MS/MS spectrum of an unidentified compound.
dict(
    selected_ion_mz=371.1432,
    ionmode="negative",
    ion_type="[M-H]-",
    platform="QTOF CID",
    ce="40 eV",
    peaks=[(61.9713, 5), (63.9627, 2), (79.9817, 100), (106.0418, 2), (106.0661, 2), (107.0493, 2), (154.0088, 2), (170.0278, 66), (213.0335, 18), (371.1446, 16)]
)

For [M-H]- the neutral molecule weighs 371.1432 + 1.0073 = 372.1505.
Mass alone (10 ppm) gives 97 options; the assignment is C20H24N2O3S, error -0.8 ppm, RDBE 10.
Candidate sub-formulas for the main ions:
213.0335 C8H9N2O3S-, loss of C12H14
170.0278 C7H8NO2S-, loss of C13H15NO
79.9817 H2NO2S-, loss of C20H21NO
61.9713 NOS-, loss of C20H23NO2
The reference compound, Cc1ccc(S(N)(=O)=O)cc1C(=O)NC(C)c1ccc2c(c1)CCCC2, has the formula C20H24N2O3S.
Note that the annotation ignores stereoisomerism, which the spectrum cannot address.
